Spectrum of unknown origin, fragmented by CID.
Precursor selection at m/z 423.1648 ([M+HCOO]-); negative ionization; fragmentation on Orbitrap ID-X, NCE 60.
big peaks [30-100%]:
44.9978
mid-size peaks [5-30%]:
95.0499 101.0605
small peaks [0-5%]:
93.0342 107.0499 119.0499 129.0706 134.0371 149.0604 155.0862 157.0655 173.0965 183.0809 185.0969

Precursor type [M+HCOO]-; M(neutral) = 423.1648 - 44.9982 = 378.1666 Da.
Got 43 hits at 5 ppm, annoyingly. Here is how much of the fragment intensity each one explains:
C17H18N10O +0.2 ppm, 100%
C17H26N6S2 +1.5 ppm, 100%
C22H20F2N4 +2.6 ppm, 100%
C20H26O7 -3.3 ppm, 100%
Candidate C20H26O7 preferred (-3.3 ppm, RDBE 8); candidates such as C17H18N10O achieve the same coverage only with more heteroatom kinds.
Diagnostic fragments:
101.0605 C5H9O2-, loss of C16H18O7
44.9978 CHO2-, loss of C20H26O7
Matched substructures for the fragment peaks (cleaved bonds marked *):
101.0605 *OC(=O)C(C)CC
State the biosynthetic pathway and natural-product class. Terpenoids / Sesquiterpenoids / Germacrane sesquiterpenoids
Structure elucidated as C1(O)C(C=O)=CCCC(CO)=CC2OC(=O)C(=C)C2C1OC(=O)C(C)CC; its formula is C20H26O7.
